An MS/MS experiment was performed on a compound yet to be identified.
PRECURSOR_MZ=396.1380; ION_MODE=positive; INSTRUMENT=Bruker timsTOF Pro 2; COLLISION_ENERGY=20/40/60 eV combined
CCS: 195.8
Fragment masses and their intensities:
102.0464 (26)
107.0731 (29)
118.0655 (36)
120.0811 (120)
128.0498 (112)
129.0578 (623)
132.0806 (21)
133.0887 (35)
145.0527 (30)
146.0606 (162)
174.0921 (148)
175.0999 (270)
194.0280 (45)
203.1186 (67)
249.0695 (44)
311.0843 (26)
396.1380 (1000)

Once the [M+H]+ adduct is accounted for, M = 396.1380 - 1.0073 = 395.1307 Da.
How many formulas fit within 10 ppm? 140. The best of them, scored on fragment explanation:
C19H15F2N7O +0.3 ppm, 100%
C21H21N3O3S +0.9 ppm, 100%
C13H17N9O6 +1.4 ppm, 100%
In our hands C21H21N3O3S and C13H17N9O6 covered the product ions equally; we went with C21H21N3O3S (+0.9 ppm, RDBE 13).
Here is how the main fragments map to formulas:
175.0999 C11H13NO+, loss of C10H9N2O2S
174.0921 C11H12NO+, loss of C10H10N2O2S
146.0606 C9H8NO+, loss of C12H14N2O2S
129.0578 C9H7N+, loss of C12H15N2O3S
120.0811 C8H10N+, loss of C13H12N2O3S
Best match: Cc1cccc(N2CCC(N(C)S(=O)(=O)c3cccc4cnccc34)C2=O)c1 [C21H21N3O3S]
